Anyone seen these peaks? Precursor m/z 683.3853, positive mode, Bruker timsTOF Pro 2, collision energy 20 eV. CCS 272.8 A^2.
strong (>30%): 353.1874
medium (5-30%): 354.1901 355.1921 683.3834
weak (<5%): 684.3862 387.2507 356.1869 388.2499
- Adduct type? [2M+Na]+
- Which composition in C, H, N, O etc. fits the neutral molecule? C16H30N2O3S
